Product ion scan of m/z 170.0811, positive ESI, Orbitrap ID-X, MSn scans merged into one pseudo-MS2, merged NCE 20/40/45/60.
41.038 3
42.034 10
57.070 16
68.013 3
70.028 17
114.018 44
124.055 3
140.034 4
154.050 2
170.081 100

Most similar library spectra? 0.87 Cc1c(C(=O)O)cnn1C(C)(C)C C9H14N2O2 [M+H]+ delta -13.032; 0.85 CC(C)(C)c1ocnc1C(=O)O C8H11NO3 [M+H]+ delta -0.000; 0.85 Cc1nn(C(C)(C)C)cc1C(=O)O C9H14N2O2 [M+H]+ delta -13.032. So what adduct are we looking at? [M+H]+. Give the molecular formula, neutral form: C8H11NO3. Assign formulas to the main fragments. 114.018 C4H4NO3+; 70.028 C3H4NO+; 57.070 C4H9+. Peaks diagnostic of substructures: 57.070 = butyl cation. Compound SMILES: CC(C)(C)c1ncc(C(=O)O)o1.
